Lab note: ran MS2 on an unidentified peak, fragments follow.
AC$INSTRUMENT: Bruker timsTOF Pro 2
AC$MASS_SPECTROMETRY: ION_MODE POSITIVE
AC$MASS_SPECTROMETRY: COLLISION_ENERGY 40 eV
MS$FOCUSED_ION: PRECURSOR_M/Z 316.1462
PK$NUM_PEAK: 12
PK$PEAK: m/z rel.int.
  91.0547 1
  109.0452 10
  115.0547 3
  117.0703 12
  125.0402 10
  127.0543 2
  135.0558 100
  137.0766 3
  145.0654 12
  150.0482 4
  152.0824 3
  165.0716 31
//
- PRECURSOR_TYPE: [M+H]+
- Neutral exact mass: 315.1383
- Elemental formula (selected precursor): C17H19FN3O2+
- Assign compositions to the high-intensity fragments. 165.0716 C10H10FO+, 135.0558 C7H7N2O+, 117.0703 C9H9+
- Looking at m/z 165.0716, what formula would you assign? C10H10FO+
- Neutral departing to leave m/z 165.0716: C7H9N3O
- Hallmark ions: 109.0452 = fluorobenzyl
- Neutral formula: C17H18FN3O2
- Ring/double-bond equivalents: 10
- Substructures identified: amide; benzene ring; pyrazole; aryl fluoride
- Putative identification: N-(9-fluoro-2,3,4,5-tetrahydro-1-benzoxepin-5-yl)-4H,5H,6H-pyrrolo[1,2-b]pyrazole-2-carboxamide
- Structural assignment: O=C(NC1CCCOc2c(F)cccc21)c1cc2n(n1)CCC2
